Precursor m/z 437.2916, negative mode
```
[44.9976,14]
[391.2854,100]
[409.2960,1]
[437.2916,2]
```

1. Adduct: [M+HCOO]-
2. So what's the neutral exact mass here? 392.2927
3. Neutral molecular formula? C24H40O4
4. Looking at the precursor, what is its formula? C25H41O6-
5. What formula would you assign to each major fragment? 391.2854 C24H39O4-; 44.9976 CHO2-
6. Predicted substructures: carboxylic acid; alcohol; steroid-type tetracycle
7. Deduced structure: OC1CC2CC(O)CCC2(C)C2CCC3(C)C(C(C)CCC(=O)O)CCC3C12
8. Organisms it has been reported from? Homo sapiens
9. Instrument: Orbitrap ID-X
10. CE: NCE 20
